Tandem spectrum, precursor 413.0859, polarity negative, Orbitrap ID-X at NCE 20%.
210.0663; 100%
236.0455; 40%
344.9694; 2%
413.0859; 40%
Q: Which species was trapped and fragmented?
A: [M-H]-
Q: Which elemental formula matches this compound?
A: C20H13F3N4O3
Q: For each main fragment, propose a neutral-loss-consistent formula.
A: 236.0455 C13H6N3O2-, 210.0663 C12H8N3O-
Q: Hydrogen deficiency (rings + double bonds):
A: 15
Q: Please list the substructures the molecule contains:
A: amide; benzene ring; pyridine; trifluoromethyl
Q: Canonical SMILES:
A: C(C(=O)Nc1ccc(OC(F)(F)F)cc1)c1nnc(-c2ccc3ncccc3c2)o1
